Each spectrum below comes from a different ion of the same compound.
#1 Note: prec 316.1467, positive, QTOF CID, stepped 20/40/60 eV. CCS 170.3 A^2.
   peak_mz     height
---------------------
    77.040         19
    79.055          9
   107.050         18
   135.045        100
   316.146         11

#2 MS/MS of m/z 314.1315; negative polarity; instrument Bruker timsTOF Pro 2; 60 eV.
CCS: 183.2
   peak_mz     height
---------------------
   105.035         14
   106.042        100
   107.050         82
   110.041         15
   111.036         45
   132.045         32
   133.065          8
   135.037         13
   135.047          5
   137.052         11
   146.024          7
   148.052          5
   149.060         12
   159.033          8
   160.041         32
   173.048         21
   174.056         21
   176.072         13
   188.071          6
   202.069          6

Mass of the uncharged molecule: 315.1394 from 316.1467 as [M+H]+; 315.1388 from 314.1315 as [M-H]-.
Formula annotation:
C17H18FN3O2
Give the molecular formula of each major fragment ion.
from the [M+H]+ precursor, 135.045 C8H7O2+
Propose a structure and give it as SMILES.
Cc1ccc(C(=O)N2CCN(c3ccc(F)cn3)CC2)cc1O
